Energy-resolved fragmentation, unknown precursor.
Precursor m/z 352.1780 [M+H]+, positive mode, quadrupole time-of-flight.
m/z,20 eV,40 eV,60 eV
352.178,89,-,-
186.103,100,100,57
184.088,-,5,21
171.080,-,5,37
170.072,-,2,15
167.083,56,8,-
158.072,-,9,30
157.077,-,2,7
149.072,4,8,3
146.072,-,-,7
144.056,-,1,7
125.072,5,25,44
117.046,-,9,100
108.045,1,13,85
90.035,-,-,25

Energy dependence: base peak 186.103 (C11H12N3+) at low CE -> 117.046 (C7H5N2+) at high CE.
Which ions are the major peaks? 186.103 C11H12N3+, 184.088 C11H10N3+, 170.072 C10H8N3+, 167.083 C8H11N2O2+, 158.072 C9H8N3+, 125.072 C6H9N2O+, 117.046 C7H5N2+, 108.045 C6H6NO+. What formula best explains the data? C19H21N5O2. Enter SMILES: CC(=O)NCc1cc(OC2CCN(c3ccc(C#N)c(C)n3)C2)ccn1.
